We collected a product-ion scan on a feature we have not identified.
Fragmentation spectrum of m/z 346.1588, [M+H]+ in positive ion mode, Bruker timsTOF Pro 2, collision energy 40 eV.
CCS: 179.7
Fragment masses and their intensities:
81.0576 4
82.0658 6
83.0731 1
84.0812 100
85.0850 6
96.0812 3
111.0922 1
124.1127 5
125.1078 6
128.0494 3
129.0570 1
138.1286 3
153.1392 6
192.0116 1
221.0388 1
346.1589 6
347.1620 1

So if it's [M+H]+, the molecule itself is 346.1588 - 1.0073 = 345.1515 Da.
Of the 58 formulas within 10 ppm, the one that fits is C18H23N3O2S (+1.2 ppm, RDBE 9).
Which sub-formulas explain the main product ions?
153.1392 C9H17N2+, loss of C9H7NO2S
138.1286 C9H16N+, loss of C9H8N2O2S
125.1078 C7H13N2+, loss of C11H11NO2S
124.1127 C8H14N+, loss of C10H10N2O2S
84.0812 C5H10N+, loss of C13H14N2O2S
82.0658 C5H8N+, loss of C13H16N2O2S
81.0576 C5H7N+, loss of C13H17N2O2S
We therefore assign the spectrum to CCC1CN2CCCC2CN1S(=O)(=O)c1cccc2cnccc12, a compound of formula C18H23N3O2S.
Note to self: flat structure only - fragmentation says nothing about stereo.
